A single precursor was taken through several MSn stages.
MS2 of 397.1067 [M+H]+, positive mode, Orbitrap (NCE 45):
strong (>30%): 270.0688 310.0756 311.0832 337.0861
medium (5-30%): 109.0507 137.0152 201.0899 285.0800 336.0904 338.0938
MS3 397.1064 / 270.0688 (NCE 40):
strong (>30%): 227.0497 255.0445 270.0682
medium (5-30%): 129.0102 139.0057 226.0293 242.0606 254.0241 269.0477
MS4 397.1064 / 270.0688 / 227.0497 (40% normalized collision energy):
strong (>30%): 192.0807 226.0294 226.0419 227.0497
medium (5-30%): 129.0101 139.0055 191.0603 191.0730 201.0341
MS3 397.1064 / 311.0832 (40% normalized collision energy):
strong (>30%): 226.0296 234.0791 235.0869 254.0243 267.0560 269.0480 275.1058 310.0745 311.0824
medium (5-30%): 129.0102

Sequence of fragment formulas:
C20H18ClN4O3+, minus C4H5N3O2 gives C16H13ClNO+, minus C2H3O gives C14H10ClN+
FORMULA: C20H17ClN4O3
SMILES: COc1ccc2c(c1)C(c1ccc(Cl)cc1)=NC(CC(=O)O)c1nnc(C)n1-2
NAME: I-BET762 carboxylic acid
